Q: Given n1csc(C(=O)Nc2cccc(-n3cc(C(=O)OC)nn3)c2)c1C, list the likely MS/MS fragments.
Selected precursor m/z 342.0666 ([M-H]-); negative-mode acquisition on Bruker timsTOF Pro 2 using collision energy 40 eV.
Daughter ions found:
70.9968, 100.0%; 98.0071, 61.2%; 129.0448, 8.1%; 145.0408, 8.6%; 156.0323, 28.4%
157.0399, 20.1%; 172.0277, 16.5%; 173.0354, 15.2%; 183.0208, 58.5%; 185.0358, 27.0%
200.0219, 16.3%; 215.0468, 54.9%
